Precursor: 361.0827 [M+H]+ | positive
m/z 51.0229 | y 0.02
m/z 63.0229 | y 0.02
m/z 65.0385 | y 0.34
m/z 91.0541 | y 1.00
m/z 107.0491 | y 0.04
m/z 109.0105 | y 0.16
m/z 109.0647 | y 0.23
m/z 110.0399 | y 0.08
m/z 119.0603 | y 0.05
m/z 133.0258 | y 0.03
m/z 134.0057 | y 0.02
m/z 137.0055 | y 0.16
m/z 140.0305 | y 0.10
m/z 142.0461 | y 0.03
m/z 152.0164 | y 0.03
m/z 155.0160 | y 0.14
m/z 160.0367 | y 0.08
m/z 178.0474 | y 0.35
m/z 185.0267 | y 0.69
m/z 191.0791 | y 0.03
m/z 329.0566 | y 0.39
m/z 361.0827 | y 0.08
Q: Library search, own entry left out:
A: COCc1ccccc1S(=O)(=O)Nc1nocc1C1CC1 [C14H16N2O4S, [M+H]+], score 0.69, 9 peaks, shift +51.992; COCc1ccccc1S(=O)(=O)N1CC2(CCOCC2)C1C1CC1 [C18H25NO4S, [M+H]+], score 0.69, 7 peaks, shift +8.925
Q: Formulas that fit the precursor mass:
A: C15H15F3N2O3S (-0.3 ppm), C14H26Cl2O2S2 (+0.8 ppm), C9H15ClF2N6O5 (-1.7 ppm), C16H19F2O3PS (-1.8 ppm), C11H18ClF5O5 (-2.4 ppm); 72 CHNOPSFCl formulas within 5 ppm
Q: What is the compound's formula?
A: C15H15F3N2O3S
Q: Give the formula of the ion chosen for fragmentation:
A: C15H16F3N2O3S+
Q: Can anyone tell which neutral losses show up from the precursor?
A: CH4O (methanol) to 329.0566
Q: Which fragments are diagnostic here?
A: 91.0541 = benzyl/tropylium
Q: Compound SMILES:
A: COCc1ccccc1S(=O)(=O)NCc1cccc(C(F)(F)F)n1
Q: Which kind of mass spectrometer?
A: Orbitrap ID-X, MSn scans merged into one pseudo-MS2
Q: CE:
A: NCE 15/20/40/60 merged
